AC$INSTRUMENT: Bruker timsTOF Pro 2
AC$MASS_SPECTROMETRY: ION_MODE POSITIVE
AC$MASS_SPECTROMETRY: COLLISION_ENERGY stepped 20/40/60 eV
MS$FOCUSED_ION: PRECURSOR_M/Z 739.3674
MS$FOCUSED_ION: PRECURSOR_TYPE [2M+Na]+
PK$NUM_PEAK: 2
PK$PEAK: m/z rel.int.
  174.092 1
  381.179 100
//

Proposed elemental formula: C20H26N2O4. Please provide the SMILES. CC1(C)CC(C(=O)O)CN1C(=O)CC1c2ccccc2CCN1C(C)=O.
